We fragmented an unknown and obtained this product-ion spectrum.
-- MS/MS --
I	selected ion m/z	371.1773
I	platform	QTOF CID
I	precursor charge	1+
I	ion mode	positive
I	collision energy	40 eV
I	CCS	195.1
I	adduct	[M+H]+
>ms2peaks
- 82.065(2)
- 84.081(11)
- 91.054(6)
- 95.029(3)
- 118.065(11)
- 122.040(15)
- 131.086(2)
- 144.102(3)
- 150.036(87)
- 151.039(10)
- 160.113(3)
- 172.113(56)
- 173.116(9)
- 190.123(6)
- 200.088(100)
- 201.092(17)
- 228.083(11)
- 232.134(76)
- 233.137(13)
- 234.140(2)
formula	C21H23FN2O3
smiles	C1CC(OC(C)=O)CCN1C(C(=O)Nc1ccc(F)cc1)c1ccccc1
